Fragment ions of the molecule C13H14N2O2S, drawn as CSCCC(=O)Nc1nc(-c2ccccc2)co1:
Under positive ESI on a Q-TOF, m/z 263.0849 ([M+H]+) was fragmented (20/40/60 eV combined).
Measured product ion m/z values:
Big peaks: m/z 91.0549	161.0715
Mid-size peaks: m/z 117.0579	118.0655
Small peaks: m/z 75.0271	263.0855
